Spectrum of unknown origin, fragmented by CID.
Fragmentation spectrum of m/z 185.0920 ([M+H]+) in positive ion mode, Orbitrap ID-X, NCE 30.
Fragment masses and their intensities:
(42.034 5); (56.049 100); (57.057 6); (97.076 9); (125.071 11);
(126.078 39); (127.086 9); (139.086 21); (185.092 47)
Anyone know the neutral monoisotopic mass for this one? 184.0848
State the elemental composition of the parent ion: C8H13N2O3+
Fragment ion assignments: 139.086 C7H11N2O+, 126.078 C6H10N2O+, 125.071 C6H9N2O+
Propose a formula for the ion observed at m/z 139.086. C7H11N2O+
What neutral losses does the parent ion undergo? CH2O2 (formic acid (or H2O + CO)) to 139.086; C2H4O2 (acetic acid) to 125.071
Composition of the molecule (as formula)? C8H12N2O3
Q: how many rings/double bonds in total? 4
Which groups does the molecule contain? carboxylic acid; pyrazole
Molecular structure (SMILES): Cc1nn(C)c(C)c1OCC(=O)O
